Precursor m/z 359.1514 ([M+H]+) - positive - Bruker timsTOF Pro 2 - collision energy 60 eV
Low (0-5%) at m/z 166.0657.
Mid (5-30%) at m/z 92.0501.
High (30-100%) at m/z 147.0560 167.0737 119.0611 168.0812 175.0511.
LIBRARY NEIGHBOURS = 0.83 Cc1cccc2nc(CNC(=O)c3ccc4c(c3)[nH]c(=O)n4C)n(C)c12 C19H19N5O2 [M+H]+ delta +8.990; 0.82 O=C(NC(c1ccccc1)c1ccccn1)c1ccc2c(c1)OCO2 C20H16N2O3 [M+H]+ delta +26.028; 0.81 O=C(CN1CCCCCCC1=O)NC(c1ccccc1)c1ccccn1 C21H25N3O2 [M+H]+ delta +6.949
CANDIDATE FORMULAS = C21H18N4O2 (+3.2 ppm), C9H24FN8O2PS (-6.5 ppm), C10H24ClFN8OS (-7.0 ppm); 76 CHNOPSFCl formulas within 10 ppm
FORMULA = C21H18N4O2
FRAGMENTS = 167.0737 C12H9N+; 147.0560 C8H7N2O+; 119.0611 C7H7N2+
SMILES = N(C(=O)c1ccc2c(c1)[nH]c(=O)n2C)C(c1ccccc1)c1ccccn1
NAME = 1-methyl-2-oxo-N-[phenyl(pyridin-2-yl)methyl]-2,3-dihydro-1H-1,3-benzodiazole-5-carboxamide
